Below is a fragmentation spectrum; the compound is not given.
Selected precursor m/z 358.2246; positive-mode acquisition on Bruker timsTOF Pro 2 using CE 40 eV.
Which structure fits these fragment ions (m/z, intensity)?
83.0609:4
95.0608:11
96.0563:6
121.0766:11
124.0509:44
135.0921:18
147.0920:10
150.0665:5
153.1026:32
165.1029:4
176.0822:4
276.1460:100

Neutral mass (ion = [M+H]+): 358.2246 - 1.0073 = 357.2173 Da.
My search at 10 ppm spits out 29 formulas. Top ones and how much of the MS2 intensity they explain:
C16H28FN5O3 -0.8 ppm, 58%
C17H32N3O3P -2.3 ppm, 58%
C19H27N5O2 +2.4 ppm, 100%
C14H28ClN9 +4.8 ppm, 87%
C16H31N5O2S -7.1 ppm, 58%
Scoring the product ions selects C19H27N5O2 (mass error +2.4 ppm, RDBE 9).
The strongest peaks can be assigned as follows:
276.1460 C13H18N5O2+, loss of C6H10
153.1026 C8H13N2O+, loss of C11H15N3O
147.0920 C9H11N2+, loss of C10H17N3O2
135.0921 C8H11N2+, loss of C11H17N3O2
124.0509 C5H6N3O+, loss of C14H22N2O
121.0766 C7H9N2+, loss of C12H19N3O2
95.0608 C5H7N2+, loss of C14H21N3O2
Pretty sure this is [(3S,4R)-1-[6-(cyclohexyloxy)pyrazin-2-yl]-4-(1-methyl-1H-pyrazol-4-yl)pyrrolidin-3-yl]methanol, C19H27N5O2, SMILES Cn1cc(C2CN(c3cncc(OC4CCCCC4)n3)CC2CO)cn1.
